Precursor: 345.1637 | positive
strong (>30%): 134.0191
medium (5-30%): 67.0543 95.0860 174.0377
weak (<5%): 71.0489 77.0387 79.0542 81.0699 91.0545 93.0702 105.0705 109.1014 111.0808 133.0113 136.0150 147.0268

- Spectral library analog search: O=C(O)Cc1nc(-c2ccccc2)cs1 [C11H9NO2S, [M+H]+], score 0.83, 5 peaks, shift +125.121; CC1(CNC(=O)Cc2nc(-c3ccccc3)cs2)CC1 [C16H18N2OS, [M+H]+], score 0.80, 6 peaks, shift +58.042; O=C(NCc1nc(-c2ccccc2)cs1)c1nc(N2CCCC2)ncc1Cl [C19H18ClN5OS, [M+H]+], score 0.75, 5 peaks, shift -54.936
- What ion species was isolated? [M+H]+
- Give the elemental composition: C19H24N2O2S
- MS2 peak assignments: 174.0377 C10H8NS+; 105.0705 C8H9+; 95.0860 C7H11+; 81.0699 C6H9+; 67.0543 C5H7+
- Molecular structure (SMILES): CCC1CC(CC(=O)NCc2nc(-c3ccccc3)cs2)CCO1
- Which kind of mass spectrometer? Bruker timsTOF Pro 2
- Which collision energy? 60 eV
- Collision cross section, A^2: 184.2
